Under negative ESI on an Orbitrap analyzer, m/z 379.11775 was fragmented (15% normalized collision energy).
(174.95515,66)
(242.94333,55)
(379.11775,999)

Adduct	[M+Cl]-
Formula	C17H20N4O4
Groups	urea; benzene ring
Smiles	Cc1noc(C2(NC(=O)Nc3ccc4c(c3)OCO4)CCCCC2)n1
